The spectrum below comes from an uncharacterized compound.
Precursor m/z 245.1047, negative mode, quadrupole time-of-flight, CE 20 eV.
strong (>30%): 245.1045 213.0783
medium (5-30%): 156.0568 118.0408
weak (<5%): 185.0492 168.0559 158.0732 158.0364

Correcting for [M-H]-, the parent compound comes out at 245.1047 + 1.0073 = 246.1120 Da.
We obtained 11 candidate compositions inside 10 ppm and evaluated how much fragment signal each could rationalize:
C12H14N4O2 +1.2 ppm, 100%
C9H15FN4O3 -3.4 ppm, 73%
C10H19N2O3P -5.5 ppm, 100%
C11H19ClN2O2 -6.2 ppm, 90%
Rather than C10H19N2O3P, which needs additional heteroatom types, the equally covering C12H14N4O2 is selected (+1.2 ppm, RDBE 8).
The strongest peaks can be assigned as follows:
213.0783 C11H9N4O-, loss of methanol (CH4O)
156.0568 C9H6N3-, loss of C3H7NO2
118.0408 C6H4N3-, loss of C6H9NO2
Conclusion: methyl 3-[(5-cyanopyridin-2-yl)amino]pyrrolidine-1-carboxylate, C12H14N4O2, COC(=O)N1CCC(Nc2ccc(C#N)cn2)C1.
Mirror-image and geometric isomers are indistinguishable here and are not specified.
